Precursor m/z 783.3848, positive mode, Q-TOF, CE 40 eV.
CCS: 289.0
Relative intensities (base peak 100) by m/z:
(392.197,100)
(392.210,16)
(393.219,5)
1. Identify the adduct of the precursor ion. [2M+H]+
2. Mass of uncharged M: 391.1896
3. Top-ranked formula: C23H25N3O3
4. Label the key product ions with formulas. 392.197 C23H26N3O3+
